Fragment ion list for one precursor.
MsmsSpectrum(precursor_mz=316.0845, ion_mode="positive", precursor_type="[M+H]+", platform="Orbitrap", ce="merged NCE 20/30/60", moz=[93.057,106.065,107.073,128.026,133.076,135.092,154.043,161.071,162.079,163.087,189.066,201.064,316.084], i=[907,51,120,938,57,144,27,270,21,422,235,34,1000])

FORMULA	C16H14ClN3O2
SMILES	CN1C(=O)Cc2cc(NC(=O)Nc3cccc(Cl)c3)ccc21
